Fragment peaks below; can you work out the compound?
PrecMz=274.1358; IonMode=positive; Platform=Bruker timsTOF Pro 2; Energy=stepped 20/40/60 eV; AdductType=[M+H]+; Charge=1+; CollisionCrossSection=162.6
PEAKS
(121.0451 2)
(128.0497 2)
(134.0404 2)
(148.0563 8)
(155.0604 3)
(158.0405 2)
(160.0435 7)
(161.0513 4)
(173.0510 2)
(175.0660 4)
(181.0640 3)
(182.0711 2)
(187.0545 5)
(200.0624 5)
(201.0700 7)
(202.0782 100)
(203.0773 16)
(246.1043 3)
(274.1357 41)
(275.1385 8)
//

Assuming [M+H]+, what neutral mass results? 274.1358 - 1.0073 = 273.1285 Da.
Formula: C15H16FN3O, +2.9 ppm, RDBE 9 (one of 16 candidates at 10 ppm).
Working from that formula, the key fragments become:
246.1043 C13H13FN3O+, loss of ethylene (C2H4)
202.0782 C11H9FN3+, loss of C4H8O
200.0624 C11H7FN3+, loss of C4H10O
175.0660 C10H8FN2+, loss of C5H9NO
Substructure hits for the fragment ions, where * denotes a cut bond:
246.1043 *c1cc(F)cc2c(NC(*)CCO)c(C#N)cnc12
202.0782 *Nc1c(C#N)cnc2c(C)cc(F)cc12
200.0624 *Nc1c(C#N)cnc2c(C)cc(F)cc12
175.0660 *Nc1c(*)cnc2c(C)cc(F)cc12
What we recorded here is 6-fluoro-4-[(4-hydroxybutan-2-yl)amino]-8-methylquinoline-3-carbonitrile, with formula C15H16FN3O and SMILES N(c1c(C#N)cnc2c(C)cc(F)cc12)C(C)CCO.
Positional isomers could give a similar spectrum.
